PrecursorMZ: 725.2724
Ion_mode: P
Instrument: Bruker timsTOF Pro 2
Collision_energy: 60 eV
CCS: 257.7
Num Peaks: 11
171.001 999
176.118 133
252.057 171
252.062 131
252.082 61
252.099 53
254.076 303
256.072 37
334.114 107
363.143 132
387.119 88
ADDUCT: [2M+H]+
FORMULA: C18H20ClFN4O
SMILES: Cc1ccc(C(=O)N2CCC(n3ncc4c3CNC4)CC2)c(F)c1Cl
